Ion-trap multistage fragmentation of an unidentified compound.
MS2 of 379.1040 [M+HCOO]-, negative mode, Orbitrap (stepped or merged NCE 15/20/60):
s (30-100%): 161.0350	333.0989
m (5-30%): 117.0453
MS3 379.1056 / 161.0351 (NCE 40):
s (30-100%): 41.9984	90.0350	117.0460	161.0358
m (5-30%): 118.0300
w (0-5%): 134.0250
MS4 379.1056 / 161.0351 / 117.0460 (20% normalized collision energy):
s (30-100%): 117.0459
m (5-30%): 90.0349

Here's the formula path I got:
C19H15N4O5-, minus C11H10N2O3 gives C8H5N2O2-, minus CO2 gives C7H5N2-
Based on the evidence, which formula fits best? C18H14N4O3
Structure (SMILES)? CC(NC(=O)Nc1ccc2c(c1)C(=O)NC2=O)c1ccc(C#N)cc1
